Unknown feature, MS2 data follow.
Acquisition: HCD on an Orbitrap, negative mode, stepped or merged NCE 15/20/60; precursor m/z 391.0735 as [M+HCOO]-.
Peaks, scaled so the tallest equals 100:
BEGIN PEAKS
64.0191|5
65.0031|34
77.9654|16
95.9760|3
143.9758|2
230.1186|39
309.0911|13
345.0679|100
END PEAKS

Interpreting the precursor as [M+HCOO]- gives M = 391.0735 - 44.9982, i.e. 346.0753 Da.
Of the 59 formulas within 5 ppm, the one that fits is C14H19ClN2O4S (-0.3 ppm, RDBE 6).
Annotated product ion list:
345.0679 C14H18ClN2O4S-, loss of formic acid from the adduct (CH2O2)
309.0911 C14H17N2O4S-, loss of CH3ClO2
230.1186 C14H16NO2-, loss of CH4ClNO4S
77.9654 NO2S-, loss of C15H20ClNO4
65.0031 C4HO-, loss of C11H19ClN2O5S
64.0191 C4H2N-, loss of C11H18ClNO6S
Assign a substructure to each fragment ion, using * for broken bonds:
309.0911 *c1oc(C(=O)NC(C)C2CC3CCC2C3)cc1S(N)(=O)=O
230.1186 *c1cc(C(=O)NC(C)C2CC3CCC2C3)oc1*
77.9654 *S(N)(=O)=O
Assigned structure N(C(=O)c1cc(S(N)(=O)=O)c(Cl)o1)C(C)C1CC2CCC1C2; molecular formula C14H19ClN2O4S.
